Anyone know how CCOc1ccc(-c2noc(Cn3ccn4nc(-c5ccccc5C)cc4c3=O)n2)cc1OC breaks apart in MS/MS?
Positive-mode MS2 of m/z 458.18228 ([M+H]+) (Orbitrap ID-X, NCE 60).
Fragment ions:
Product m/z: 208.08682, 226.09744, 238.09731
int: 15, 26, 100
